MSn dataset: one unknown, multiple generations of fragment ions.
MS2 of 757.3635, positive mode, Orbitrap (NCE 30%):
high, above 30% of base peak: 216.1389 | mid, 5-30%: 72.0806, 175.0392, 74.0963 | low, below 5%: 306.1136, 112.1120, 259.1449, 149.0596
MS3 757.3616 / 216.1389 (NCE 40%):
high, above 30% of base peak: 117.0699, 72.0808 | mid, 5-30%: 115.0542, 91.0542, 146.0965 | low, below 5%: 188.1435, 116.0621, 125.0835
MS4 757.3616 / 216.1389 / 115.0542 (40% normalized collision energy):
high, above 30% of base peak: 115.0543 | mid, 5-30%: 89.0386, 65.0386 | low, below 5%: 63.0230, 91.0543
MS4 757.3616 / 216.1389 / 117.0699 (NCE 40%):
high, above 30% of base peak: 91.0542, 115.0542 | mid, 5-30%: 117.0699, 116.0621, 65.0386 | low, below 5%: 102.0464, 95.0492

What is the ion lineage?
C42H53N4O7S+, minus C28H35N3O6S gives C14H18NO+, minus C5H11NO gives C9H7+
C42H53N4O7S+, minus C28H35N3O6S gives C14H18NO+, minus C5H9NO gives C9H9+
Q: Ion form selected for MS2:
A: [M+H]+
Q: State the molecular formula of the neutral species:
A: C42H52N4O7S
Q: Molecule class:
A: Hybrid peptides
Q: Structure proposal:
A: COc1ccc2cc(S(=O)(=O)NC(CC(=O)NC(Cc3ccc(CN4C(C)CCCC4C)cc3)C(=O)N(C)C(C)C)c3ccc4c(c3)OCO4)ccc2c1
